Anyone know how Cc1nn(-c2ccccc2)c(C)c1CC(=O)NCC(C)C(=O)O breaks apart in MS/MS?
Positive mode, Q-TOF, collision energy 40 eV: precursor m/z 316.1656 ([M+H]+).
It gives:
#1 242.129[2]
#2 213.103[6]
#3 185.108[100]
#4 170.087[2]
#5 144.082[9]
